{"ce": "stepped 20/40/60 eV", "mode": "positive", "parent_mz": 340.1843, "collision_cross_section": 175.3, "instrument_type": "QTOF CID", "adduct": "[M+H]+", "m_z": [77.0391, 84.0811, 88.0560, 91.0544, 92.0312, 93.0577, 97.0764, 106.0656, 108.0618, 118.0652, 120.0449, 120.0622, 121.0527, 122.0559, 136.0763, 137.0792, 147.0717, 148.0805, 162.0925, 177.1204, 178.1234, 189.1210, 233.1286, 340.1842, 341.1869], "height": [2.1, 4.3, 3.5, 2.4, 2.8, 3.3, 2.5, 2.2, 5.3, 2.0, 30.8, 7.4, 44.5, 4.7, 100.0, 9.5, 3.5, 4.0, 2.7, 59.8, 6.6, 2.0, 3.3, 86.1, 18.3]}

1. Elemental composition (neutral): C17H23F2N3O2
2. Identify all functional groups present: lactam, methoxy, tertiary amine, benzene ring, piperazine
3. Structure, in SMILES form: COc1ccccc1N1CCC(N2CCN(CC(F)F)CC2)C1=O
